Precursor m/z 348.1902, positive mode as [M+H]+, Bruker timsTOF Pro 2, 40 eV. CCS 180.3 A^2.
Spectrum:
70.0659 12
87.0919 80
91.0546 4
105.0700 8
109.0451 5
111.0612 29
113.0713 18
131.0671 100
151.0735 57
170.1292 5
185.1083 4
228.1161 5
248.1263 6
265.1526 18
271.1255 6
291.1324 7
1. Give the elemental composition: C16H24F3N3O2
2. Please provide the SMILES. O=C(NC1CC1)NC1CCN(C(=O)C2CCCC(C(F)(F)F)C2)C1
